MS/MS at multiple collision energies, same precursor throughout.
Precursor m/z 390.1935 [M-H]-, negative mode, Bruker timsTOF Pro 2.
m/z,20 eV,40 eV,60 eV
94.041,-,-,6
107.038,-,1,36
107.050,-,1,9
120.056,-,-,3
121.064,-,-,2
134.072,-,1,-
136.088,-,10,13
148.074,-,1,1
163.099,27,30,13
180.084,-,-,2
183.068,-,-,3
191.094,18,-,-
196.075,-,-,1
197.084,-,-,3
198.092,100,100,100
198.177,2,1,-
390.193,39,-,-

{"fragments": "198.092 C13H12NO-; 191.094 C9H11N4O-; 163.099 C8H11N4-; 136.088 C7H10N3-; 107.038 C4H3N4-", "formula": "C22H25N5O2", "smiles": "Cc1ccc(Oc2ccccc2NC(=O)CN2CCCC(c3nnc[nH]3)C2)cc1", "name": "N-[2-(4-methylphenoxy)phenyl]-2-[3-(4H-1,2,4-triazol-3-yl)piperidin-1-yl]acetamide"}
